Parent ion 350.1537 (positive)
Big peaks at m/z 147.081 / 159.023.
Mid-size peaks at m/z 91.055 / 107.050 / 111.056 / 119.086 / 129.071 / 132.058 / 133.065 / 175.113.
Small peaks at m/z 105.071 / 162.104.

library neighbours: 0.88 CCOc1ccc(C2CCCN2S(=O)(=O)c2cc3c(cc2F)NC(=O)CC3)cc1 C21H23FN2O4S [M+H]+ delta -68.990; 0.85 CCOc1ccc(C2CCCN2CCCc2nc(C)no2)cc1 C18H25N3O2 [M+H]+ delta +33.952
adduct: [M+H]+
neutral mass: 349.1460
formula: C17H23N3O3S
precursor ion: C17H24N3O3S+
diagnostic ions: 91.055 = benzyl/tropylium
rdbe: 8
smiles: c1cc(OCC)ccc1C1CCCN1S(=O)(=O)c1c(C)cnn1C
instrument: Bruker timsTOF Pro 2
collision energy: 40 eV
ccs: 176.6
